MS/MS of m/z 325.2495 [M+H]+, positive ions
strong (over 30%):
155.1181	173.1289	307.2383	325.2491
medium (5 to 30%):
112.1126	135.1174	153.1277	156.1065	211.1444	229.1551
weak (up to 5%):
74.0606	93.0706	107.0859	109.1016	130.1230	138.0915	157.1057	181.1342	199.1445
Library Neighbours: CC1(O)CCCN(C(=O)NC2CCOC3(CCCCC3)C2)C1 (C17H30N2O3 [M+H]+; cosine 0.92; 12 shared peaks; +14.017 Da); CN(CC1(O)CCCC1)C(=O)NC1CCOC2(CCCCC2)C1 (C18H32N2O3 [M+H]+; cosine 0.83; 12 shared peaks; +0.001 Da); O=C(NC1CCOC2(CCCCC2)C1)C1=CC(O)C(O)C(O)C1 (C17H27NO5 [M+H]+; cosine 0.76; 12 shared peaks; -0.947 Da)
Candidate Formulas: C18H32N2O3 (+2.9 ppm), C13H33ClN6O (+5.5 ppm), C12H33N6O2P (+6.1 ppm), C11H29FN8O2 (+7.6 ppm), C13H30F2N6O (-8.3 ppm); 12 CHNOPSFCl formulas within 10 ppm
Formula: C18H32N2O3
Precursor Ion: C18H33N2O3+
Fragments: 307.2383 C18H31N2O2+; 173.1289 C8H17N2O2+; 155.1181 C8H15N2O+
Neutral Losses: H2O (water) to 307.2383
Smiles: CC1(O)CCCN(C(=O)NC2CCOC3(CCCCC3)C2)CC1
Name: 4-hydroxy-4-methyl-N-{1-oxaspiro[5.5]undecan-4-yl}azepane-1-carboxamide
Instrument: Bruker timsTOF Pro 2
Collision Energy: 20 eV
